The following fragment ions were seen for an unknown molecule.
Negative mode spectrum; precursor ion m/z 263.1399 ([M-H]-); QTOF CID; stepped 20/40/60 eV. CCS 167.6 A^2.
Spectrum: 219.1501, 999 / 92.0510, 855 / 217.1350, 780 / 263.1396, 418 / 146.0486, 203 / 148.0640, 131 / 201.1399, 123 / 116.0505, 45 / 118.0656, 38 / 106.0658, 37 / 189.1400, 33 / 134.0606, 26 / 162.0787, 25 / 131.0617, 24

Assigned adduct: [M-H]-. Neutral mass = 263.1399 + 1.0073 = 264.1472 Da.
Mass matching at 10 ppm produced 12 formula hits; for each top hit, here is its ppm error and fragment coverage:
C14H20N2O3 -0.8 ppm, 100%
C8H21N6O2P +3.1 ppm, 92%
C7H17FN8O2 +5.0 ppm, 72%
C12H25O4P -7.1 ppm, 58%
The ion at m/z 201.1399 discriminates the candidates: C14H20N2O3 gives C13H17N2-, while C8H21N6O2P offers no subformula.
Scoring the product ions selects C14H20N2O3 (mass error -0.8 ppm, RDBE 6).
Working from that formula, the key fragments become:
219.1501 C13H19N2O-, loss of carbon dioxide (CO2)
217.1350 C13H17N2O-, loss of formic acid (or H2O + CO) (CH2O2)
201.1399 C13H17N2-, loss of CH2O3
189.1400 C12H17N2-, loss of C2H2O3
148.0640 C8H8N2O-, loss of C6H11O2
146.0486 C8H6N2O-, loss of C6H13O2
106.0658 C7H8N-, loss of C7H11NO3
92.0510 C6H6N-, loss of C8H13NO3
Pieces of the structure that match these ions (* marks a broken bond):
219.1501 *CN(CC(C)(C)C)C(=O)c1ccc(C)nc1
217.1350 *CN(CC(C)(C)C)C(=O)c1ccc(C)nc1
92.0510 *c1ccc(C)nc1
Compound: Cc1ccc(C(=O)N(CC(=O)O)CC(C)(C)C)cn1; Formula: C14H20N2O3
